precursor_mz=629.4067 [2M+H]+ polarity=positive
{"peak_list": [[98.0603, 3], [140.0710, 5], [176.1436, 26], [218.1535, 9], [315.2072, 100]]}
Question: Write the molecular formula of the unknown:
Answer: C19H26N2O2
Question: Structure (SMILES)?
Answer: CC(C)c1ccc2c(c1)CCCN2C(=O)CC1CCCC(=O)N1
Question: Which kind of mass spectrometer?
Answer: Bruker timsTOF Pro 2
Question: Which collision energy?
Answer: 40 eV
Question: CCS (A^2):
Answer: 262.8
